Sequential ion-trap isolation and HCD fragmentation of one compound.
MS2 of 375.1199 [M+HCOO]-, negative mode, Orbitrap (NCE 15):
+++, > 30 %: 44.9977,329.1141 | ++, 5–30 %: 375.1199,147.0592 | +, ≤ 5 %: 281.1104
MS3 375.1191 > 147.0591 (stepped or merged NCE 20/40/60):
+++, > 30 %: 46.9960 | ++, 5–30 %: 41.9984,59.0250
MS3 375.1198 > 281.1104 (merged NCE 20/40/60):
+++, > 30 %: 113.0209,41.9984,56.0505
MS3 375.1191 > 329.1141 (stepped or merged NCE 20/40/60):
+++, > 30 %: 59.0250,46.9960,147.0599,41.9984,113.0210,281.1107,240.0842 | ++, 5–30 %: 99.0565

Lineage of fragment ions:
C16H21F2N2O4S- -(C11H10F2O3)-> C5H11N2OS-
C16H21F2N2O4S- -(C2H6O2S)-> C14H15F2N2O2-
C16H21F2N2O4S- -(CH2O2)-> C15H19F2N2O2S-
Question: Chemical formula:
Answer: C15H20F2N2O2S
Question: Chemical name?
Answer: rac-1-[(2R,3S)-2-(3,4-difluorophenyl)oxolan-3-yl]-3-[1-(methylsulfanyl)propan-2-yl]urea
Question: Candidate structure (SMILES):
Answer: CSCC(C)NC(=O)NC1CCOC1c1ccc(F)c(F)c1
